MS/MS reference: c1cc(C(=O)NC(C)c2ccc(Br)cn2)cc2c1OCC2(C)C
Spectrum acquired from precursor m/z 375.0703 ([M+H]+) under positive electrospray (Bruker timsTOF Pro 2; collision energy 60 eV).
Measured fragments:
mz:
175.0760, 147.0805, 147.0449, 133.0291, 132.0576, 131.0499, 119.0860, 117.0706, 115.0546, 107.0497, 105.0338, 104.0622, 103.0551, 91.0550, 77.0392
Intensity:
100, 8, 3, 27, 18, 10, 8, 6, 2, 4, 2, 2, 4, 23, 5
